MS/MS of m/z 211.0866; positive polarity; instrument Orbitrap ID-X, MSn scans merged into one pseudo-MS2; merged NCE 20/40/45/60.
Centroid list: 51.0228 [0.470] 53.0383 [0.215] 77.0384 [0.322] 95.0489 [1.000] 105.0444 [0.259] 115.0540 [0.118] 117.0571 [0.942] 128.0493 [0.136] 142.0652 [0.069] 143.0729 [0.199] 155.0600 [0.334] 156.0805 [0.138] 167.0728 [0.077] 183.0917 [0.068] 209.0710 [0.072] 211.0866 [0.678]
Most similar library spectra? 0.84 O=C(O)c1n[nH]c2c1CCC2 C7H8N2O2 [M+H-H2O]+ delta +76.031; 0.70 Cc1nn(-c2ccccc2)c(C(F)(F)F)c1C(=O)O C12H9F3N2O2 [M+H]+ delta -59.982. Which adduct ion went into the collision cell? [M+H-H2O]+. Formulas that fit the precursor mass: C13H12N2O2 (0.0 ppm), C6H12N8S (-3.0 ppm), C8H15F3N2S (-4.0 ppm), C10H13FN2O3 (-5.0 ppm); 8 CHNOPSFCl formulas within 5 ppm. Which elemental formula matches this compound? C13H12N2O2. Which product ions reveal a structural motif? 77.0384 = phenyl. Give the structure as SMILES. O=C(O)c1nn(-c2ccccc2)c2c1CCC2.
